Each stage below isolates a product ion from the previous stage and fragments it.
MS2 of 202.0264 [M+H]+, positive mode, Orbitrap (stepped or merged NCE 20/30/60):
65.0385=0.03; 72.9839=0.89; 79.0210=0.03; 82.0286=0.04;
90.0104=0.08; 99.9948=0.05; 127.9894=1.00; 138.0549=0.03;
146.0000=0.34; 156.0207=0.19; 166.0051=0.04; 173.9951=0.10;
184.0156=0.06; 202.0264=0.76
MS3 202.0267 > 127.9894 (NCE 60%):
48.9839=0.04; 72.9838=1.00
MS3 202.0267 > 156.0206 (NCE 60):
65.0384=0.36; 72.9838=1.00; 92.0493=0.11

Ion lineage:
C8H9ClNO3+ -(C3H6O2)-> C5H3ClNO+
C8H9ClNO3+ -(CH2O2)-> C7H7ClNO+
formula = C8H8ClNO3
smiles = CCOc1ccc(Cl)c(C(=O)O)n1
name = 3-chloro-6-ethoxypyridine-2-carboxylic acid
